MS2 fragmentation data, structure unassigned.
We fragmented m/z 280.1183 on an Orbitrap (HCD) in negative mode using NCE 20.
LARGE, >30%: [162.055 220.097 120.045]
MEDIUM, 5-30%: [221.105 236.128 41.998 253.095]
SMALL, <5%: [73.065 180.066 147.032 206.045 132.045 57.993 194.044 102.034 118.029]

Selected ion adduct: [M-H]-
Exact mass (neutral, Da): 281.1263
PRECURSOR_FORMULA: C14H18NO5-
Major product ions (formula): 253.095 C12H15NO5-; 236.128 C13H18NO3-; 221.105 C12H15NO3-; 220.097 C12H14NO3-; 162.055 C9H8NO2-; 120.045 C7H6NO-; 73.065 C4H9O-; 41.998 CNO-
Which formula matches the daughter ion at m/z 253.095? C12H15NO5-
List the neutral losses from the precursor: CO2 (carbon dioxide) to 236.128
Are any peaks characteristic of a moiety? 41.998 = cyanate
Formula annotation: C14H19NO5
Count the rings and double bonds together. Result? 6
Class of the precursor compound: Organic acids and derivatives / Carboxylic acids and derivatives
What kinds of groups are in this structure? carboxylic acid; methoxy; carbamate; benzene ring
Enter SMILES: CC(C)(C)OC(=O)NC(C(=O)O)c1ccccc1OC
